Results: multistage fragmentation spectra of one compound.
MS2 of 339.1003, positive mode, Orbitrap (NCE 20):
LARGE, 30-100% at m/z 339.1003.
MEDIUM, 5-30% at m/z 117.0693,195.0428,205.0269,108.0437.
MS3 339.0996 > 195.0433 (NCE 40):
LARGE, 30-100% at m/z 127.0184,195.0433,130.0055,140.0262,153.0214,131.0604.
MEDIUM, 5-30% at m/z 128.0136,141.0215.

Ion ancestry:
C18H16ClN4O+ -(C10H8O)-> C8H8ClN4+
Q: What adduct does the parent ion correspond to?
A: [M+H]+
Q: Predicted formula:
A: C18H15ClN4O
Q: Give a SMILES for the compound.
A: O=C(Nc1ccn(-c2ncccc2Cl)n1)C1CCc2ccccc21
